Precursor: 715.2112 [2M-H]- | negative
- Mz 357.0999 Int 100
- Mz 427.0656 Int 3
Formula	C19H19ClN2O3
Rdbe	11
Instrument	Bruker timsTOF Pro 2
Collision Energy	20 eV
Ccs	242.1
